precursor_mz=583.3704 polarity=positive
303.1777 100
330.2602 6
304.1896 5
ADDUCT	[2M+Na]+
FORMULA	C14H24N4O2
INSTRUMENT	Bruker timsTOF Pro 2
COLLISION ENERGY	60 eV
CCS	234.0
